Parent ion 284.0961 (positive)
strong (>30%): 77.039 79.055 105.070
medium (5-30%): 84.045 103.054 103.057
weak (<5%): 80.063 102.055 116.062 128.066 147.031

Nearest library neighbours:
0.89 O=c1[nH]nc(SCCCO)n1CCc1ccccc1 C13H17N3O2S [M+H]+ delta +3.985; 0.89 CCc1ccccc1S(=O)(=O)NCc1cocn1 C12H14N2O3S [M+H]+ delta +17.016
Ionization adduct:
[M+H]+
Candidate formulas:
C13H17NO4S (+3.5 ppm), C16H14ClN3 (+4.2 ppm), C11H19F2NOS2 (+4.3 ppm), C14H10FN5O (+6.7 ppm), C7H18N5O3PS (+7.2 ppm); 25 CHNOPSFCl formulas within 10 ppm
What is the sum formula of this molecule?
C13H17NO4S
Precursor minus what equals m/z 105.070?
C5H9NO4S
Count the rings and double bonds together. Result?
6
Can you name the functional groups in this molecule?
carboxylic acid, sulfonamide, benzene ring
Predicted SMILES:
c1(C)cc(S(=O)(=O)N(CC=C)CC(=O)O)ccc1C
Which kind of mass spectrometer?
Bruker timsTOF Pro 2
Collision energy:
60 eV
CCS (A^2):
157.9
